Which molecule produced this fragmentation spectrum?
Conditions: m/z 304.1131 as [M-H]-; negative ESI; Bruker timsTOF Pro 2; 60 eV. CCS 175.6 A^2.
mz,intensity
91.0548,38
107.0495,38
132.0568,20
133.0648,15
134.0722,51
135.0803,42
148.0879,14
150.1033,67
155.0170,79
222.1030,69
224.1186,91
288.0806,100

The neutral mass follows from [M-H]- as 304.1131 + 1.0073 = 305.1204 Da.
Mass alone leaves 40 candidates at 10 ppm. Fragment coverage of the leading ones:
C13H13F2N7 +1.1 ppm, 85%
C15H19N3O2S +1.9 ppm, 100%
C12H17F2N3O4 +5.5 ppm, 85%
C15H16FN3O3 +9.2 ppm, 87%
Formula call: C15H19N3O2S | +1.9 ppm | RDBE 8
Reading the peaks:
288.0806 C14H14N3O2S-, loss of CH4
155.0170 C7H7O2S-, loss of C8H11N3
150.1033 C8H12N3-, loss of C7H6O2S
148.0879 C8H10N3-, loss of C7H8O2S
134.0722 C7H8N3-, loss of C8H10O2S
132.0568 C7H6N3-, loss of C8H12O2S
91.0548 C7H7-, loss of C8H11N3O2S
Each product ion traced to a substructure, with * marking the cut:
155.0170 *S(=O)(=O)c1cccc(C)c1
150.1033 *Nc1cnc(C(C)(C)C)nc1
148.0879 *Nc1cnc(C(C)(C)C)nc1
91.0548 *c1cccc(C)c1
The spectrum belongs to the C15H19N3O2S compound CC(C)(C)c1ncc(NS(=O)(=O)c2cccc(C)c2)cn1.
